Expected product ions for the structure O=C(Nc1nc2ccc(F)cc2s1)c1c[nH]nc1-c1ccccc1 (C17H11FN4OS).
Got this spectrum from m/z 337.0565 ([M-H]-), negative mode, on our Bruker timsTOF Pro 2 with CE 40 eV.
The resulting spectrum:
strong: 167.008. medium: 143.062; 147.003.
